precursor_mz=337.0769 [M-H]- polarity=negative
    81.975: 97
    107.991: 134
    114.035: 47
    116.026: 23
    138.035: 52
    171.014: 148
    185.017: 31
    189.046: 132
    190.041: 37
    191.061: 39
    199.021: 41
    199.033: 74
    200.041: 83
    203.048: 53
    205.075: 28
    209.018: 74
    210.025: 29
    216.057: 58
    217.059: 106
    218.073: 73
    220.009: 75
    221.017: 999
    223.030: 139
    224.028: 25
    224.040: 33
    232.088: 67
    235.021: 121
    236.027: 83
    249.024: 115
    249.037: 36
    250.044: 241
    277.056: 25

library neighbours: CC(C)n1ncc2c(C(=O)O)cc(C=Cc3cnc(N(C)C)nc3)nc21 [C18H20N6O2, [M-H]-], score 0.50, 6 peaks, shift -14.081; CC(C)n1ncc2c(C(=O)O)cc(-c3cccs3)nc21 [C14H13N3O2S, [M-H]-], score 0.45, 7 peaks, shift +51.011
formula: C17H14N4O2S
fragments: 250.044 C14H8N3S-; 249.024 C13H5N4S-; 236.027 C13H6N3S-; 107.991 C5H2NS-
groups: carboxylic acid, nitrile, pyridine, thiophene, pyrazole
smiles: CC(C)n1ncc2c(C(=O)O)cc(C=Cc3cc(C#N)cs3)nc21
name: 6-[2-(4-cyanothiophen-2-yl)ethenyl]-1-(propan-2-yl)-1H-pyrazolo[3,4-b]pyridine-4-carboxylic acid
instrument: Bruker timsTOF Pro 2
collision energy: 60 eV
ccs: 192.3
